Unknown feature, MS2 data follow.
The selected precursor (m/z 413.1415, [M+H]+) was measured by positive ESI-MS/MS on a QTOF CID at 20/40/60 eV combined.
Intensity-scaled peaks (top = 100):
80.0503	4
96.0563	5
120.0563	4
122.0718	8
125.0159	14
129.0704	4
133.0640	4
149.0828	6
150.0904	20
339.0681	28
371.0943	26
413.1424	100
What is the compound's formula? C18H25ClN4O3S. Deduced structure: COCc1cc(Cl)cc(S(=O)(=O)N2CCCC(c3nncn3C(C)C)C2)c1.
